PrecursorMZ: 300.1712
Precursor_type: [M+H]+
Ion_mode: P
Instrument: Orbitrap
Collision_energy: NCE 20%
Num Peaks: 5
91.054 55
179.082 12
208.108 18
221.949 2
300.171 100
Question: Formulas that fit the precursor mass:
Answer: C8H23FN7O2P (+1.5 ppm), C17H21N3O2 (+1.8 ppm), C14H25ClF3N (+3.9 ppm), C16H26ClNO2 (-4.3 ppm); 12 CHNOPSFCl formulas within 5 ppm
Question: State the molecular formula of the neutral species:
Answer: C17H21N3O2
Question: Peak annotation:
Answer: 208.108 C10H14N3O2+; 179.082 C9H11N2O2+; 91.054 C7H7+
Question: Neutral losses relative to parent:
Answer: C7H8 (toluene) to 208.108
Question: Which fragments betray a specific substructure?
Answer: 91.054 = benzyl/tropylium
Question: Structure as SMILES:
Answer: Cn1c(=O)cc(N2CCCCC2)n(Cc2ccccc2)c1=O
Question: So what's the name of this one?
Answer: 1-benzyl-3-methyl-6-piperidin-1-ylpyrimidine-2,4-dione
